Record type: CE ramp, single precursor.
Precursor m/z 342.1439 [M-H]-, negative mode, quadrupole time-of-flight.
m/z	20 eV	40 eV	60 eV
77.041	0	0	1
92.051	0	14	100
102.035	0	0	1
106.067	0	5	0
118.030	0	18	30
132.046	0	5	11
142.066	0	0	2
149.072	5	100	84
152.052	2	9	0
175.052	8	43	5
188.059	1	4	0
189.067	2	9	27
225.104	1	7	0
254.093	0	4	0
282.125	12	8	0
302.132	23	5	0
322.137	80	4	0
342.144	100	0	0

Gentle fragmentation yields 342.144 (C16H19F3N3O2-) as the main ion, while stronger fragmentation makes 92.051 (C6H6N-) the main ion.
- Fragment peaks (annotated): 322.137 C16H18F2N3O2-; 302.132 C16H17FN3O2-; 282.125 C16H16N3O2-; 189.067 C10H9N2O2-; 175.052 C9H7N2O2-; 149.072 C8H9N2O-; 132.046 C8H6NO-; 118.030 C7H4NO-
- Neutral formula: C16H20F3N3O2
- Any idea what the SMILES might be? CNC(=O)c1cccc(NC(=O)CN2CCCC(C(F)(F)F)C2)c1
- Give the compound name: N-methyl-3-{2-[3-(trifluoromethyl)piperidin-1-yl]acetamido}benzamide
